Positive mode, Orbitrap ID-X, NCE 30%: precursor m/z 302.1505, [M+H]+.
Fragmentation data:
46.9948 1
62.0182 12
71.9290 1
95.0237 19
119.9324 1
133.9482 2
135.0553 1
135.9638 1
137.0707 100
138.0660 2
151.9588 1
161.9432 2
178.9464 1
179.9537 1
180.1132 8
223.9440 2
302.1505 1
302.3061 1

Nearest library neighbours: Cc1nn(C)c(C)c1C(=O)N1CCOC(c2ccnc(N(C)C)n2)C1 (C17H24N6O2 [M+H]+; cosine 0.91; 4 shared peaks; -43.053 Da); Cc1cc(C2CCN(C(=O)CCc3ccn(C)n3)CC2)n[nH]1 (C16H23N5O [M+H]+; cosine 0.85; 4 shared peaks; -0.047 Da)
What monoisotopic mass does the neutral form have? 301.1426
Formula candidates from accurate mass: C8H21ClFN7O2 (+1.0 ppm), C16H19N3O3 (+1.9 ppm), C12H23F3NO2P (+4.6 ppm); 15 CHNOPSFCl formulas within 5 ppm
Proposed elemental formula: C16H19N3O3
Label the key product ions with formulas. 180.1132 C9H14N3O+, 137.0707 C7H9N2O+, 95.0237 C4H3N2O+
Compound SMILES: C1c2ccc(O)cc2OCCN1C(=O)c1cnn(C(C)C)c1
